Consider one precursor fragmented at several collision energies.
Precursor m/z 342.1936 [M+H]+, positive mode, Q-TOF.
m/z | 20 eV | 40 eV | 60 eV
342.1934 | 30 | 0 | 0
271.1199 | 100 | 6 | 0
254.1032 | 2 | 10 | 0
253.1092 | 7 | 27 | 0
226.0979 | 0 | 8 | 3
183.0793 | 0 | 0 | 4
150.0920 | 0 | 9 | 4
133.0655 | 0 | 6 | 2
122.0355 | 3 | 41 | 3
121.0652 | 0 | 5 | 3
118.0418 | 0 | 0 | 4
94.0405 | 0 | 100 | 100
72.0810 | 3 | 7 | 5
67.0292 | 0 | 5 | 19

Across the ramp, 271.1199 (C14H15N4O2+) is the base peak at the low end and 94.0405 (C4H4N3+) at the high end.
1. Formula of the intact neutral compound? C18H23N5O2
2. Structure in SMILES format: COc1cccc(C(CNC(=O)c2nccnc2N)N2CCCC2)c1
